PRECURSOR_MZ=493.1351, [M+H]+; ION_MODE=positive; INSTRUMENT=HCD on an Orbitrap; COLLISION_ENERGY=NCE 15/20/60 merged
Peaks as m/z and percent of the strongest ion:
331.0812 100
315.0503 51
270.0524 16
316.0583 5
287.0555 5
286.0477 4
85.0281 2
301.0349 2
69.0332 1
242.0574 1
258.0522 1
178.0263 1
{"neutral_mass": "492.1268", "precursor_ion": "C23H25O12+", "fragments": "331.0812 C17H15O7+, 316.0583 C16H12O7+, 315.0503 C16H11O7+, 287.0555 C15H11O6+, 270.0524 C15H10O5+", "neutral_losses": "C6H10O5 (an anhydrohexose) to 331.0812", "formula": "C23H24O12", "rdbe": "12", "class": "Flavonoids / Flavonoid glycosides", "np_class": "Shikimates and Phenylpropanoids > Flavonoids", "groups": "phenol; alcohol; methoxy; glycoside; benzene ring", "smiles": "COc1cc(-c2cc(=O)c3c(OC4OC(CO)C(O)C(O)C4O)cc(O)cc3o2)cc(OC)c1O", "name": "Tricin 5-glucoside"}
